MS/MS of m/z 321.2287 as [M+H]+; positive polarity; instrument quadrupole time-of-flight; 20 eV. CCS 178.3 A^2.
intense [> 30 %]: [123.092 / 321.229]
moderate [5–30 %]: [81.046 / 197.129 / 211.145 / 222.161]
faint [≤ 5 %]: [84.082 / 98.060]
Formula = C17H28N4O2
Smiles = COC1CC(C(=O)N2CCCC2)N(Cc2cnn(C(C)C)c2)C1
Name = 4-{[(2S,4S)-4-methoxy-2-(pyrrolidine-1-carbonyl)pyrrolidin-1-yl]methyl}-1-(propan-2-yl)-1H-pyrazole
